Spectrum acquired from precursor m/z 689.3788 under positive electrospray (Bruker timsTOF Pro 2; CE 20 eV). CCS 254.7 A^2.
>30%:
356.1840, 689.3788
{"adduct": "[2M+Na]+", "neutral_mass": "333.1940", "formula": "C19H27NO4", "precursor_ion": "C38H54N2NaO8+"}
